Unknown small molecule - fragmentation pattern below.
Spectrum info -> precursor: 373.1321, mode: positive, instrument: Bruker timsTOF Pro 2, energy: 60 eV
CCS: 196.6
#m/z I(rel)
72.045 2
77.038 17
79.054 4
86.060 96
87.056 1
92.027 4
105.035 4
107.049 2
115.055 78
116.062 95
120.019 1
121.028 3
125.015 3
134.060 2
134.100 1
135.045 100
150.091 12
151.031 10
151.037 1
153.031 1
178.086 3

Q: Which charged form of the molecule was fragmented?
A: [M+H]+
Q: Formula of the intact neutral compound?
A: C20H21ClN2O3
Q: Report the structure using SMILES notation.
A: CN(C)C(=O)COc1ccccc1C(=O)NC1CC1c1ccc(Cl)cc1
Q: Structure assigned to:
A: N-[(1R,2S)-2-(4-chlorophenyl)cyclopropyl]-2-[(dimethylcarbamoyl)methoxy]benzamide
